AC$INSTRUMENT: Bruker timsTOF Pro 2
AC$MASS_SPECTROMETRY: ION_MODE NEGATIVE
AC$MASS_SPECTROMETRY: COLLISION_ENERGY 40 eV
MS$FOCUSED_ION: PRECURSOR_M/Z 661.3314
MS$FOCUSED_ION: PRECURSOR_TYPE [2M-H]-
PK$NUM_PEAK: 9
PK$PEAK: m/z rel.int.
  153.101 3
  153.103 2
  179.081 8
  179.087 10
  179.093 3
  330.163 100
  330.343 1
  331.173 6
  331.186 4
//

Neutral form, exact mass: 331.1696
Molecular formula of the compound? C18H22FN3O2
Output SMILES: CC(C)Cn1[nH]c(CC(=O)N2CCc3ccc(F)cc3C2)cc1=O
Name: 5-[2-(7-fluoro-1,2,3,4-tetrahydroisoquinolin-2-yl)-2-oxoethyl]-2-(2-methylpropyl)-2,3-dihydro-1H-pyrazol-3-one
